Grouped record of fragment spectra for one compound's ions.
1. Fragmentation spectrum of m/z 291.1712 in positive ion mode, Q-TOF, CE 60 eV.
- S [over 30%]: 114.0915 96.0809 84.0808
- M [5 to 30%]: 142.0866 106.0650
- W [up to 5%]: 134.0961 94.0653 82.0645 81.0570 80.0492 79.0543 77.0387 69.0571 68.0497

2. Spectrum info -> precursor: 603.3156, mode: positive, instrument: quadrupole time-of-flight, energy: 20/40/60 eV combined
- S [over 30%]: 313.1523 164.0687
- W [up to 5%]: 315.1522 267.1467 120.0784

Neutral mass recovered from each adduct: 290.1639 from 291.1712 as [M+H]+; 290.1632 from 603.3156 as [2M+Na]+.
- Anyone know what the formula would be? C16H22N2O3
- Fragment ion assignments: from the [2M+Na]+ precursor, 313.1523 C16H22N2NaO3+, 267.1467 C15H20N2NaO+, 164.0687 C7H11NNaO2+
- Deduced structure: c1ccccc1N(CC)C(=O)CN1CCCCC1C(=O)O
